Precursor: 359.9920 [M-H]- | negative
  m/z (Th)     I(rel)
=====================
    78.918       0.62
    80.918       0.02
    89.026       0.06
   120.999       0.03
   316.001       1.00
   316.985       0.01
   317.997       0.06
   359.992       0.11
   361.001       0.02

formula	C13H16BrNO4S
fragments	316.001 C12H15BrNO2S-, 78.918 Br-
smiles	CCC1C(C(=O)O)CCN1S(=O)(=O)c1ccccc1Br
name	1-(2-bromobenzenesulfonyl)-2-ethylpyrrolidine-3-carboxylic acid
instrument	Bruker timsTOF Pro 2
collision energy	stepped 20/40/60 eV
ccs	186.1
